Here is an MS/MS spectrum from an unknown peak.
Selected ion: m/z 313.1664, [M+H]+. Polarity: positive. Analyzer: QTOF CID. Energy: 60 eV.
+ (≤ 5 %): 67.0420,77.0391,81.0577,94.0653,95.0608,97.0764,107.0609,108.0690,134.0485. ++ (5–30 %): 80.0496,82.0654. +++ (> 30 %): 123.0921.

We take [M+H]+, so the intact neutral weighs 313.1664 - 1.0073 = 312.1591 Da.
For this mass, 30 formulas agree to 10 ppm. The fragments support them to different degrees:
C10H20N10S -0.6 ppm, 100%
C17H20N4O2 +1.6 ppm, 100%
C14H21FN4O3 -2.1 ppm, 100%
C15H25N2O3P -3.7 ppm, 100%
C12H21ClN8 +4.3 ppm, 100%
Tie-break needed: C17H20N4O2 = C10H20N10S on fragment coverage. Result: C17H20N4O2 (+1.6 ppm, RDBE 10).
Candidate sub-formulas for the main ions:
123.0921 C7H11N2+, loss of C10H10N2O2
108.0690 C6H8N2+, loss of C11H13N2O2
97.0764 C5H9N2+, loss of C12H12N2O2
95.0608 C5H7N2+, loss of C12H14N2O2
80.0496 C5H6N+, loss of C12H15N3O2
Cleavage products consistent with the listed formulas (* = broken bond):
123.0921 *C(C)c1c(C)n[nH]c1C
97.0764 *c1c(C)n[nH]c1C
95.0608 *c1c(C)n[nH]c1C
Our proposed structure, COc1ccccc1-c1noc(CC(C)c2c(C)n[nH]c2C)n1, matches the formula C17H20N4O2.
